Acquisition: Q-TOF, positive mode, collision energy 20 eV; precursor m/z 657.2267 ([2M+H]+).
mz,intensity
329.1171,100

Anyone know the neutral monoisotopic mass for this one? 328.1084. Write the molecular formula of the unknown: C15H13FN6O2.
